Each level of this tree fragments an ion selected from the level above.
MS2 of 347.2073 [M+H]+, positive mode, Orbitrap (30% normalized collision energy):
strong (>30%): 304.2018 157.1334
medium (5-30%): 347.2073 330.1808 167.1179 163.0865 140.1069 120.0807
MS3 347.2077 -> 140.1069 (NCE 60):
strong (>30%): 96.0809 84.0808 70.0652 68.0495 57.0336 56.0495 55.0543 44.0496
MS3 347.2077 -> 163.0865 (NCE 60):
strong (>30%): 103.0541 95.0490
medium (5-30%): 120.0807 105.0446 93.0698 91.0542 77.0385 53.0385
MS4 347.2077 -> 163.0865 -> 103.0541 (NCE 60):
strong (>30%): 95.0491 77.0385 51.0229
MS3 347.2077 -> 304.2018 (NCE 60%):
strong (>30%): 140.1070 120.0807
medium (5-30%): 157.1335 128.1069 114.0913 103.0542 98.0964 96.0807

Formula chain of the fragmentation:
C18H27N4O3+ -(C10H13N3O2)-> C8H14NO+
C18H27N4O3+ -(C9H16N2O2)-> C9H11N2O+ -(CH4N2O)-> C8H7+
C18H27N4O3+ -(CHNO)-> C17H26N3O2+
{"formula": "C18H26N4O3", "smiles": "NC(=O)NC(Cc1ccccc1)C(=O)NCC1CN2CCCC2CO1"}
